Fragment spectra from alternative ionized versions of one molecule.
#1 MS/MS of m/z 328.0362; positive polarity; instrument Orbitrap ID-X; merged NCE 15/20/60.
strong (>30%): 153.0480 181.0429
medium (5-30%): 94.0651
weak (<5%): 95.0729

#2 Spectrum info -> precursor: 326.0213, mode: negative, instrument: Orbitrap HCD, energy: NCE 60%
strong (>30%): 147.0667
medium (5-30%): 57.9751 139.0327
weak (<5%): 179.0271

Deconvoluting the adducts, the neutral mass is 327.0289 from 328.0362 as [M+H]+, 327.0286 from 326.0213 as [M-H]-.
{"formula": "C11H13N5OS3", "fragments": "from the [M-H]- precursor, 57.9751 CNS-", "name": "2-[(4,6-dimethylpyrimidin-2-yl)sulfanyl]-N-[5-(methylsulfanyl)-1,3,4-thiadiazol-2-yl]acetamide", "smiles": "CSc1nnc(NC(=O)CSc2nc(C)cc(C)n2)s1"}
